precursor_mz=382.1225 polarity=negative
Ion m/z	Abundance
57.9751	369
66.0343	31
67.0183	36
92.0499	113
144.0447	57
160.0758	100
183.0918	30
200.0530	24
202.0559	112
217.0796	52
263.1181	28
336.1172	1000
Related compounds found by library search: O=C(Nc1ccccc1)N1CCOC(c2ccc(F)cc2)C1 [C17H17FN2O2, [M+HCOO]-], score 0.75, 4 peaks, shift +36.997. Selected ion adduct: [M+HCOO]-. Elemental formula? C19H19N3OS. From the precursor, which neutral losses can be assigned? CH2O2 (formic acid from the adduct) to 336.1172. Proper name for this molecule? 1,6-dimethyl-N,4-diphenyl-2-thioxo-1,2,3,4-tetrahydropyrimidine-5-carboxamide. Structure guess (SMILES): CC1=C(C(=O)Nc2ccccc2)C(c2ccccc2)NC(=S)N1C. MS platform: Orbitrap ID-X. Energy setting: merged NCE 15/20/60.
